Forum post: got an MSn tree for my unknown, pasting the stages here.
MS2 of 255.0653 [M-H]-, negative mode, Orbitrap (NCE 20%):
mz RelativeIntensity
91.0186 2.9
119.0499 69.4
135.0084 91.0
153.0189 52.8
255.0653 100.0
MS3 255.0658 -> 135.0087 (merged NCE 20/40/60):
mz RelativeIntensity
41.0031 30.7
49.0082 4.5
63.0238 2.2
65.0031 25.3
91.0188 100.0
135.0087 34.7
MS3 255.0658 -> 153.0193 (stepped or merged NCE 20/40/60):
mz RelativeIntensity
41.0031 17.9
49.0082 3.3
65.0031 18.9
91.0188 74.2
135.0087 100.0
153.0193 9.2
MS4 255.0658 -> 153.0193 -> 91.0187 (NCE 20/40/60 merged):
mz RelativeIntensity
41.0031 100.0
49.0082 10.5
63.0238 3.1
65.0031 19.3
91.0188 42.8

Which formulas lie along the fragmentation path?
C15H11O4- -(C8H8O)-> C7H3O3-
Q: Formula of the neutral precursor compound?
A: C15H12O4
Q: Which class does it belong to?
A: Phenylpropanoids and polyketides > Flavonoids > Flavans
Q: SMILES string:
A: O=C1CC(c2ccc(O)cc2)Oc2cc(O)ccc21
Q: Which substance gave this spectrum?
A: Liquiritigenin
Q: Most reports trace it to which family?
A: Fabaceae
